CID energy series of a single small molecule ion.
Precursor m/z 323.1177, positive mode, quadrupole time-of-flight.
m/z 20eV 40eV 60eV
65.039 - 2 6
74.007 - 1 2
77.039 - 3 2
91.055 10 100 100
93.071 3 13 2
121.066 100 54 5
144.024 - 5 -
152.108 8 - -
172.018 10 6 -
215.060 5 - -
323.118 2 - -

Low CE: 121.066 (C8H9O+) most intense. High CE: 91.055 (C7H7+) most intense.
Precursor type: [M+H]+
Assign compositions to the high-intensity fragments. 121.066 C8H9O+, 93.071 C7H9+, 91.055 C7H7+
Which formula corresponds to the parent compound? C14H18N4O3S
Which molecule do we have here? N-[(2-methoxyphenyl)methyl]-N-methyl-2-[(4-methyl-5-oxo-4,5-dihydro-1H-1,2,4-triazol-3-yl)sulfanyl]acetamide
SMILES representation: COc1ccccc1CN(C)C(=O)CSc1n[nH]c(=O)n1C
